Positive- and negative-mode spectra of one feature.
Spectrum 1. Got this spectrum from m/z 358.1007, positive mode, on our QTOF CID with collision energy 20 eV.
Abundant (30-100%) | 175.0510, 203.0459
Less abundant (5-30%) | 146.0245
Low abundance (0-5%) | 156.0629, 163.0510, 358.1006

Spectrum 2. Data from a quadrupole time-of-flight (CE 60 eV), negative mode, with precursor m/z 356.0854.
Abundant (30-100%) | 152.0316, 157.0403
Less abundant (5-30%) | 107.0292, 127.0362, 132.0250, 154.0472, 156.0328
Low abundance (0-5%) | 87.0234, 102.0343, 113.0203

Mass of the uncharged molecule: 357.0934 from 358.1007 as [M+H]+, 357.0927 from 356.0854 as [M-H]-.
Formula: C18H13F2N3O3
Fragments: from the [M-H]- precursor, 157.0403 C9H5N2O-; 156.0328 C9H4N2O-; 154.0472 C8H6F2N-; 152.0316 C8H4F2N-; 127.0362 C7H5F2-
Smiles: O=C(Cn1c(=O)[nH]c2ccccc2c1=O)N1CCc2c(F)cc(F)cc21
